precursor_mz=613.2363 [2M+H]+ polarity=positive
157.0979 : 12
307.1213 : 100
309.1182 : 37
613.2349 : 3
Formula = C16H19ClN2O2
Fragments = 307.1213 C16H20ClN2O2+, 157.0979 C7H13N2O2+
Smiles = CC1(C(=O)NC2CCc3c(Cl)cccc32)CCC(=O)NC1
Instrument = Bruker timsTOF Pro 2
Collision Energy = 20 eV
Ccs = 239.1
